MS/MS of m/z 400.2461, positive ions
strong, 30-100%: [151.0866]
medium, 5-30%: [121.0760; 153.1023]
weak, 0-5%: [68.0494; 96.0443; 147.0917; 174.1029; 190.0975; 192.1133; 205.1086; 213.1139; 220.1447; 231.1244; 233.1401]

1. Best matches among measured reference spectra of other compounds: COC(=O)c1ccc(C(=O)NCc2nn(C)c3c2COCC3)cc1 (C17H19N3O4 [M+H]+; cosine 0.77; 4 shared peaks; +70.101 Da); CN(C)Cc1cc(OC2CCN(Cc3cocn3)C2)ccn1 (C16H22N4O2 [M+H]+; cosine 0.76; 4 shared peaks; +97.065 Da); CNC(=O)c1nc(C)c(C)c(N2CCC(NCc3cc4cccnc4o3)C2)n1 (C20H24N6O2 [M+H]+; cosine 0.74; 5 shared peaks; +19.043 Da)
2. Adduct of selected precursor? [M+H]+
3. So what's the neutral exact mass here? 399.2383
4. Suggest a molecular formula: C20H29N7O2
5. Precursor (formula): C20H30N7O2+
6. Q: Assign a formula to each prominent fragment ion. 153.1023 C8H13N2O+; 151.0866 C8H11N2O+; 121.0760 C7H9N2+
7. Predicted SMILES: CNC(=O)c1nc(C)c(C)c(N2CCC(NCc3nn(C)c4c3COCC4)C2)n1
8. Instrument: Orbitrap ID-X
9. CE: NCE 45
